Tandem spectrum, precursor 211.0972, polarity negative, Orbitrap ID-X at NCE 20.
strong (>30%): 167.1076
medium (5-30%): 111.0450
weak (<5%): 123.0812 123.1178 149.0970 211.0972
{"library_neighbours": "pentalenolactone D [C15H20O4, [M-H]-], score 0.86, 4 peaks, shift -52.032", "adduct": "[M-H]-", "neutral_mass": "212.1049", "candidate_formulas": "C9H18F2OS (-0.8 ppm), C11H16O4 (-1.8 ppm), C5H17N4O3P (+3.1 ppm); 5 CHNOPSFCl formulas within 5 ppm", "formula": "C11H16O4", "class": "Fatty acids and conjugates", "smiles": "CC(=CC(=O)O)C=C(C)CC(C)C(=O)O"}
